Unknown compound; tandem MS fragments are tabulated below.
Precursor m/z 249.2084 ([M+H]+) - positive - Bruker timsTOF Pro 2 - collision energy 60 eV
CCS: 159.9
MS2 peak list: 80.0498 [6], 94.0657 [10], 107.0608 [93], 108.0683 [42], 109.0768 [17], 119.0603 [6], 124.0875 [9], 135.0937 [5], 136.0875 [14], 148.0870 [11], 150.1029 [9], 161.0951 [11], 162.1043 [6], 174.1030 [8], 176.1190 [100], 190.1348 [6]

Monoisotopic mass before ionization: 248.2001. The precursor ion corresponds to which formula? C14H25N4+. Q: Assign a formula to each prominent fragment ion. 176.1190 C10H14N3+, 161.0951 C9H11N3+, 148.0870 C8H10N3+, 136.0875 C7H10N3+, 109.0768 C6H9N2+, 108.0683 C6H8N2+, 107.0608 C6H7N2+, 94.0657 C6H8N+. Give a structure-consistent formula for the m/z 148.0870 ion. C8H10N3+. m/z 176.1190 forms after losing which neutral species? C4H11N. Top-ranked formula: C14H24N4. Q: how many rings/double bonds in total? 5. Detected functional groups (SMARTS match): tertiary amine, aniline nitrogen, pyrrolidine, pyrimidine. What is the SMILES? Cc1cc(N2CCCC2CCN(C)C)nc(C)n1. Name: {2-[1-(2,6-dimethylpyrimidin-4-yl)pyrrolidin-2-yl]ethyl}dimethylamine.
